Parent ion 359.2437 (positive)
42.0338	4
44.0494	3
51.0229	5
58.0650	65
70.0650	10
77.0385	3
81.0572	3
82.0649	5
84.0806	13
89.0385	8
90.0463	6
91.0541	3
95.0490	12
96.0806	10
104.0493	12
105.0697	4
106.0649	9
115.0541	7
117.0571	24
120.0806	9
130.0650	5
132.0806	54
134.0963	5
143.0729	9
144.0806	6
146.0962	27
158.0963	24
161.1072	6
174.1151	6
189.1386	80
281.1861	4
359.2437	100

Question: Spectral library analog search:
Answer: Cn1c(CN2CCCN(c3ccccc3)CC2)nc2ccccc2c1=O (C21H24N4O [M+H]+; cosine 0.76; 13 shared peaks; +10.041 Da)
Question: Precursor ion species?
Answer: [M+H]+
Question: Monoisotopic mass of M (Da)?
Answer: 358.2369
Question: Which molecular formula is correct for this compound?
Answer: C20H30N4O2
Question: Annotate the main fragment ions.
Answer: 189.1386 C12H17N2+, 146.0962 C10H12N+, 132.0806 C9H10N+, 117.0571 C8H7N+, 58.0650 C3H8N+
Question: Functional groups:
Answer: amide, tertiary amine, aniline nitrogen, benzene ring, piperidine
Question: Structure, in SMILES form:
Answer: CC(=O)NC1CCCN(C(=O)CN2CCCN(c3ccccc3)CC2)C1
Question: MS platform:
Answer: Orbitrap ID-X, MSn scans merged into one pseudo-MS2
Question: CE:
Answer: NCE 20/40/45/60 merged
